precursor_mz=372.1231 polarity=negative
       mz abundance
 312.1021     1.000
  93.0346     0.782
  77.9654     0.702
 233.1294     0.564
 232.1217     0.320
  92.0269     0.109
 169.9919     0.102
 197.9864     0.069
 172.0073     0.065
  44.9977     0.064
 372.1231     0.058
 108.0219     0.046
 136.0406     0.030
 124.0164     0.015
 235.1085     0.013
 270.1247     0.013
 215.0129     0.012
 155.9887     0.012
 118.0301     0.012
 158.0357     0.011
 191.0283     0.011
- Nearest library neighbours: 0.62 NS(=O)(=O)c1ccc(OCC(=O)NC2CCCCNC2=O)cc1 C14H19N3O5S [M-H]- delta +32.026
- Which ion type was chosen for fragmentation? [M+HCOO]-
- How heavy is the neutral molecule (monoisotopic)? 327.1253
- Which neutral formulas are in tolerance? C14H21N3O4S (-1.2 ppm), C15H14FN7O (+1.6 ppm), C22H17NO2 (-3.2 ppm); 24 CHNOPSFCl formulas within 5 ppm
- Formula: C14H21N3O4S
- Formula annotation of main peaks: 312.1021 C13H18N3O4S-; 233.1294 C13H17N2O2-; 232.1217 C13H16N2O2-; 197.9864 C7H4NO4S-; 169.9919 C6H4NO3S-; 93.0346 C6H5O-; 92.0269 C6H4O-; 77.9654 NO2S-
- What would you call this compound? 5-(aminosulfonyl)-2-methoxy-N-(1-methyl-4-piperidinyl)benzamide
- Structure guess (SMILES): COc1ccc(S(N)(=O)=O)cc1C(=O)NC1CCN(C)CC1
- Instrument: Orbitrap ID-X, MSn scans merged into one pseudo-MS2
- Collision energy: merged NCE 15/20/40/60
